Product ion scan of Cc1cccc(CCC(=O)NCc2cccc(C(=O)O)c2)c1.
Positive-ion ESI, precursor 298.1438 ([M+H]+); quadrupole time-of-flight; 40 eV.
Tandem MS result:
77.039[8] <C6H5+>
79.054[7] <C6H7+>
89.039[2] <C7H5+>
91.055[7] <C7H7+>
105.070[19] <C8H9+>
106.067[8] <C7H8N+>
107.050[8] <C7H7O+>
117.070[3] <C9H9+>
119.086[21] <C9H11+>
134.061[14] <C8H8NO+>
135.045[100] <C8H7O2+>
178.078[10]
181.102[3]
192.094[2]
193.102[7]
